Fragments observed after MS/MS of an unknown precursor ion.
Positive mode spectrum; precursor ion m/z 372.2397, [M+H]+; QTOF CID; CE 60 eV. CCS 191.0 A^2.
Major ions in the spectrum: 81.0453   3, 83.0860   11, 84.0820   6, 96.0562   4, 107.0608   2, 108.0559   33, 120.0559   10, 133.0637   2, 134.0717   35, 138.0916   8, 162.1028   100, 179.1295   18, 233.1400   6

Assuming [M+H]+, subtracting the adduct gives 372.2397 - 1.0073 = 371.2324 Da for the neutral.
Even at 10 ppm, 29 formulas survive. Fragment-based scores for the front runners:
C20H29N5O2 +0.8 ppm, 100%
C15H30ClN9 +3.1 ppm, 100%
C18H34N3O3P -3.7 ppm, 100%
C18H28F3N5 +7.4 ppm, 100%
C15H27F2N9 -9.0 ppm, 100%
Equally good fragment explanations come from C20H29N5O2 and C15H30ClN9. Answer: C20H29N5O2, with +0.8 ppm error and RDBE 9.
Sub-formulas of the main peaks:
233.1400 C12H17N4O+, loss of C8H13NO
179.1295 C9H15N4+, loss of C11H15NO2
162.1028 C9H12N3+, loss of C11H18N2O2
138.0916 C8H12NO+, loss of C12H18N4O
134.0717 C7H8N3+, loss of C13H22N2O2
120.0559 C6H6N3+, loss of C14H24N2O2
108.0559 C5H6N3+, loss of C15H24N2O2
84.0820 C5H10N+, loss of C15H20N4O2; tetrahydropyridinium (piperidine type)
83.0860 C6H11+, loss of C14H19N5O2
Candidate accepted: O=C(NC1CCCN(c2cccnn2)C1)C1CN(C(=O)C2CCCCC2)C1, C20H29N5O2.
